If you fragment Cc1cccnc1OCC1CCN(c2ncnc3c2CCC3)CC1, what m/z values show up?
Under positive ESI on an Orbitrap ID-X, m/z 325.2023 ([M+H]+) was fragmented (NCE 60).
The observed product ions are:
INTENSE [30-100%]: m/z 216.150 [C13H18N3+]; 162.102 [C9H12N3+]; 148.087 [C8H10N3+]
MODERATE [5-30%]: m/z 188.118 [C11H14N3+]; 174.103 [C10H12N3+]; 136.087 [C7H10N3+]; 81.070 [C6H9+]; 69.070 [C5H9+]
